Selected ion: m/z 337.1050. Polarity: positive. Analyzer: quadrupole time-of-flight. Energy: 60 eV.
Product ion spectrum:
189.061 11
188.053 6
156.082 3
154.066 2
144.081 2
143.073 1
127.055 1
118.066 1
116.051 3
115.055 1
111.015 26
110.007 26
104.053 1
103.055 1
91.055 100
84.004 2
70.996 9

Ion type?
[M+H]+
What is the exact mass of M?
336.0966
What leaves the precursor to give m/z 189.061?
C5H10NO2S
Which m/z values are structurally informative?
91.055 = benzyl/tropylium
Molecular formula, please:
C16H20N2O2S2
Name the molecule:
2-[(2-benzyl-1,3-thiazol-4-yl)methanesulfinyl]-N-propylacetamide
Annotation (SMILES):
CCCNC(=O)CS(=O)Cc1csc(Cc2ccccc2)n1
